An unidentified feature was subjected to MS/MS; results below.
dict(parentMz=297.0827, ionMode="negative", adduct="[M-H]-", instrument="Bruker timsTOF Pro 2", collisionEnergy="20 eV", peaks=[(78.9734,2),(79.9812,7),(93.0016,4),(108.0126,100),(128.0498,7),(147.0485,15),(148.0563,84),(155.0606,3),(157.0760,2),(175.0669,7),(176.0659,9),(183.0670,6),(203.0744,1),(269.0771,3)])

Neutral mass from [M-H]-: 297.0827 + 1.0073 = 298.0900 Da.
46 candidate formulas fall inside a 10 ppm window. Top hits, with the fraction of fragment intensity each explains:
C12H15FN4O2S 0.0 ppm, 100%
C13H19N2O2PS -1.7 ppm, 100%
C15H14N4OS +3.8 ppm, 96%
C7H10F4N8O -4.7 ppm, 96%
C13H16FN2O3P +5.8 ppm, 100%
Candidates C12H15FN4O2S and C13H19N2O2PS share identical fragment coverage; final call C12H15FN4O2S (0.0 ppm, RDBE 7).
Consistent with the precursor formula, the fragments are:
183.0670 C10H7N4-, loss of C2H7FO2S
108.0126 C2H6NO2S-, loss of C10H8FN3
93.0016 C2H5O2S-, loss of C10H9FN4
79.9812 H2NO2S-, loss of C12H12FN3
Substructure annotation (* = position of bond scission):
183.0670 *NCc1cn(-c2c(*)cccc2C)nn1
108.0126 *NS(=O)(=O)CC
93.0016 *S(=O)(=O)CC
79.9812 *NS(*)(=O)=O
Formula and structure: C12H15FN4O2S; Cc1cccc(F)c1-n1cc(CNS(=O)(=O)CC)nn1
